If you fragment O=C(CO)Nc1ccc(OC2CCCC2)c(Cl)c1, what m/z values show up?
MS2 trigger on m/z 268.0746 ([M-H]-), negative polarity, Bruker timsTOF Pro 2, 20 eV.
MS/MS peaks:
strong (>30%): 199.004
medium (5-30%): 268.075 140.999 167.986
Collision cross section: 164.7
